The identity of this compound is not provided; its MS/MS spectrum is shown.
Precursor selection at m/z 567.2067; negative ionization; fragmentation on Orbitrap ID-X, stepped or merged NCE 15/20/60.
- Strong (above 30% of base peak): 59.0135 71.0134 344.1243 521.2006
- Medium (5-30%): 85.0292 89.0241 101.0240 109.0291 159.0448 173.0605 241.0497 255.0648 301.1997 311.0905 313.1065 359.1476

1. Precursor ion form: [M+HCOO]-
2. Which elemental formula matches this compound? C26H34O11
3. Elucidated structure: COc1cc(C2c3cc(O)c(OC)cc3CC(COC3OC(CO)C(O)C(O)C3O)C2CO)ccc1O
